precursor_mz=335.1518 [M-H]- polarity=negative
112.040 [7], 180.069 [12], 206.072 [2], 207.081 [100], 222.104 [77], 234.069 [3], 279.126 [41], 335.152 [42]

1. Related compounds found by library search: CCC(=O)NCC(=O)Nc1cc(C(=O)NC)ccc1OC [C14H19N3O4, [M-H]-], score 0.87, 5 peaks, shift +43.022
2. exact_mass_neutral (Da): 336.1586
3. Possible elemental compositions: C19H20N4O2 (+1.3 ppm), C16H24ClF3N2 (+3.2 ppm), C11H24N6O4S (+3.3 ppm), C13H25ClN4O4 (+7.9 ppm), C17H30Cl2O2 (-9.5 ppm); 45 CHNOPSFCl formulas within 10 ppm
4. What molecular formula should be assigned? C19H20N4O2
5. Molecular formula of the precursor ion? C19H19N4O2-
6. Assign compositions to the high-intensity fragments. 279.126 C16H15N4O-, 222.104 C14H12N3-, 112.040 C5H6NO2-
7. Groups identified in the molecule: amide, benzene ring, imidazole
8. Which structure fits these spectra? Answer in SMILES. CCC(=O)NCC(=O)Nc1ccc(-c2nc3ccccc3n2C)cc1
9. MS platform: Bruker timsTOF Pro 2
10. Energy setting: 20/40/60 eV combined
11. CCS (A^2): 193.9
